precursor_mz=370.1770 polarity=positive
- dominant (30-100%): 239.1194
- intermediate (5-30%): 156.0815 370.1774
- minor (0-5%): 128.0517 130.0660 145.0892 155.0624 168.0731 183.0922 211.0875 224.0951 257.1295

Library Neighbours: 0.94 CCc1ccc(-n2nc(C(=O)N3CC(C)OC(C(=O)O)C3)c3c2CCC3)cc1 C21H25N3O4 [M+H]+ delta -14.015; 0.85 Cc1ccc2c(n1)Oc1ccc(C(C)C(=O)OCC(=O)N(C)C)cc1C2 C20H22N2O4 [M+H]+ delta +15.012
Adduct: [M+H]+
Formula: C20H23N3O4
Fragments: 239.1194 C15H15N2O+
Groups: carboxylic acid, amide, benzene ring, morpholine, pyrazole
Smiles: CCc1ccc(-n2nc(C(=O)N3CCOC(C(=O)O)C3)c3c2CCC3)cc1
Instrument: Bruker timsTOF Pro 2
Collision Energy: 20/40/60 eV combined
Ccs: 190.8
